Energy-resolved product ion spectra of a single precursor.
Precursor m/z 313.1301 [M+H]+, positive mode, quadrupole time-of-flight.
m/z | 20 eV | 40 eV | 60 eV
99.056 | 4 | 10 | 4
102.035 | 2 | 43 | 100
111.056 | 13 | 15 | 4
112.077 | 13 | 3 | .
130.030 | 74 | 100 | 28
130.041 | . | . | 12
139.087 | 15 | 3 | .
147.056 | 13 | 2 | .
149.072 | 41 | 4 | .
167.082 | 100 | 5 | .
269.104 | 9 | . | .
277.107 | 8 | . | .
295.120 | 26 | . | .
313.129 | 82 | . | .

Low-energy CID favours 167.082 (C8H11N2O2+), whereas high-energy CID favours 102.035 (C7H4N+).
- Fragment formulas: 295.120 C16H15N4O2+; 167.082 C8H11N2O2+; 149.072 C8H9N2O+; 147.056 C8H7N2O+; 139.087 C7H11N2O+; 130.041 C7H4N3+; 130.030 C8H4NO+; 111.056 C5H7N2O+
- Identify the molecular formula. C16H16N4O3
- What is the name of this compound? 4-cyano-N-[(3S,4S)-4-[(1-methyl-1H-pyrazol-4-yl)oxy]oxolan-3-yl]benzamide
- SMILES: C(=O)(NC1COCC1Oc1cnn(C)c1)c1ccc(C#N)cc1
